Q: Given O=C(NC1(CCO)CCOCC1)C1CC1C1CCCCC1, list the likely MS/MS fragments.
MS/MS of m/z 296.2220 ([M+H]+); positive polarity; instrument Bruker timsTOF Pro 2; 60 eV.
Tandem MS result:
over 30%: 72.0448 [C3H6NO+],77.0390 [C6H5+],79.0547 [C6H7+],81.0705 [C6H9+],91.0551 [C7H7+]
5 to 30%: 67.0549 [C5H7+],83.0870 [C6H11+],93.0705 [C7H9+],105.0706 [C8H9+]
up to 5%: 65.0391 [C5H5+],95.0850 [C7H11+],103.0543 [C8H7+],107.0858 [C8H11+],109.1023 [C8H13+]
CCS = 176.0
